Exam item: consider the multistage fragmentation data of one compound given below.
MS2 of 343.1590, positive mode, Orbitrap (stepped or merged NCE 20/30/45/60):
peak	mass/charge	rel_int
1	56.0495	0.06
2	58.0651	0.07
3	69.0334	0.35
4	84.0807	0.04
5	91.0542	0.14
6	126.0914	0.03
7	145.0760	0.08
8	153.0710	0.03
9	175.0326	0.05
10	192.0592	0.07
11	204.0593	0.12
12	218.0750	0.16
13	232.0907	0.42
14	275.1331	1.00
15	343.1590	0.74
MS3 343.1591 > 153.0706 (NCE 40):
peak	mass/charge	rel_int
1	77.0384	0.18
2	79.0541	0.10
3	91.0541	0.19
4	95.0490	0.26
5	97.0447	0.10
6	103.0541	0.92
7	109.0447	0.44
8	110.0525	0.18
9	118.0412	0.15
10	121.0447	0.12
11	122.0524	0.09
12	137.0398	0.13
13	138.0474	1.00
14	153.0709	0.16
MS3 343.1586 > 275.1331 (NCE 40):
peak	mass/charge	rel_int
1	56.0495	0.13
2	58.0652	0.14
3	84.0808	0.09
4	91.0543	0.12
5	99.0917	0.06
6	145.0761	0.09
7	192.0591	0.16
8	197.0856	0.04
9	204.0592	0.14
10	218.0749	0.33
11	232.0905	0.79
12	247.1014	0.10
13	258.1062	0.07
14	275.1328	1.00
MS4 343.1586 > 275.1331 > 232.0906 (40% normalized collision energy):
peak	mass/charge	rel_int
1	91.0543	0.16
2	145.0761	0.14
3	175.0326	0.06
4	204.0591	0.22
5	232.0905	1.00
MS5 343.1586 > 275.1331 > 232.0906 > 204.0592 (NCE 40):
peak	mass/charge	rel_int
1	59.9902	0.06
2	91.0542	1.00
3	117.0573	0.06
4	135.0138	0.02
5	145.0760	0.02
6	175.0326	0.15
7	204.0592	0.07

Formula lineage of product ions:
C18H23N4OS+ -(C4H4O)-> C14H19N4S+ -(C2H5N)-> C12H14N3S+ -(C2H4)-> C10H10N3S+
{"adduct": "[M+H]+", "formula": "C18H22N4OS", "smiles": "O=C(C1CC1)N1CCCN(c2nnc(Cc3ccccc3)s2)CC1"}
